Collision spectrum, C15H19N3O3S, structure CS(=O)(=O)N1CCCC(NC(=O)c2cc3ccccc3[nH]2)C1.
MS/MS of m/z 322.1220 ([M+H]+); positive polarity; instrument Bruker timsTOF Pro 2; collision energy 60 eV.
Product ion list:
89.039 | 100;
116.050 | 66;
144.045 | 53;
118.066 | 12;
84.081 | 9;
91.055 | 5
CCS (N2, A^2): 171.8
